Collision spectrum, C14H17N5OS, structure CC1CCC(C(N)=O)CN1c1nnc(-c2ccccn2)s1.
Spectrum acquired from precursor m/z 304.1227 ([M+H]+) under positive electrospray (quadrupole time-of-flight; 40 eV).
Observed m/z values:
78.034 → 6 "C5H4N+"
79.055 → 18 "C6H7+"
81.070 → 46 "C6H9+"
91.055 → 4 "C7H7+"
105.045 → 10 "C6H5N2+"
108.082 → 8 "C7H10N+"
109.066 → 11 "C7H9O+"
124.022 → 6
126.092 → 6 "C7H12NO+"
162.013 → 6 "C7H4N3S+"
179.040 → 15 "C7H7N4S+"
180.023 → 100 "C7H6N3OS+"
182.020 → 6
191.039 → 28 "C8H7N4S+"
205.019 → 9
205.055 → 7 "C9H9N4S+"
217.055 → 9 "C10H9N4S+"
259.101 → 10 "C13H15N4S+"
269.085 → 5 "C14H13N4S+"
287.095 → 21 "C14H15N4OS+"
Ion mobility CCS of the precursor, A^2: 166.3
